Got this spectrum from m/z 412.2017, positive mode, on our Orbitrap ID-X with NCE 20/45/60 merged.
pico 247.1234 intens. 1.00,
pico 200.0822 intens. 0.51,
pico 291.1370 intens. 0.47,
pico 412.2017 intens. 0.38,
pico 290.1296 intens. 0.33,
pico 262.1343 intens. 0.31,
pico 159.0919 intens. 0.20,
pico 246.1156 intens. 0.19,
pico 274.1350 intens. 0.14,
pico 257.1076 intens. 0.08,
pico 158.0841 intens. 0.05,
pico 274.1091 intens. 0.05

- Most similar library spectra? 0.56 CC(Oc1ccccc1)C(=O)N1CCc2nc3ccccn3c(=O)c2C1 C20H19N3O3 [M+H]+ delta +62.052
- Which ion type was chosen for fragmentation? [M+H]+
- Monoisotopic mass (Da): 411.1947
- Elemental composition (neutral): C26H25N3O2
- Assigned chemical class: Aminoquinolines and derivatives
- Structure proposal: CCc1ccc(OCc2ccccc2C(=O)Nc2ccc3nc(C)cc(N)c3c2)cc1
